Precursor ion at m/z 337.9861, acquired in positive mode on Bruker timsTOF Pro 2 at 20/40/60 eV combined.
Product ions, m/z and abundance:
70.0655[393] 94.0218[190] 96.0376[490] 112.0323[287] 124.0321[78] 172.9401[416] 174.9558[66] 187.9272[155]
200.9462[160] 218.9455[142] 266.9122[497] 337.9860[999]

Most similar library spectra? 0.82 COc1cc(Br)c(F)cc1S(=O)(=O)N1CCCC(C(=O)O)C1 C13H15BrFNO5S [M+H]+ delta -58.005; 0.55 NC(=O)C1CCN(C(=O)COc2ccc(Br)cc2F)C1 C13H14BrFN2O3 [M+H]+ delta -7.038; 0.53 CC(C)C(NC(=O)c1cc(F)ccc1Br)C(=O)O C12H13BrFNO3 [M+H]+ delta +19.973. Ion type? [M+H]+. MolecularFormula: C11H13BrFNO3S. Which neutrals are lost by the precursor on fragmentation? C4H9N (pyrrolidine) to 266.9122. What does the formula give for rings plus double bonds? 5. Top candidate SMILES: COc1cc(Br)c(F)cc1S(=O)(=O)N1CCCC1.
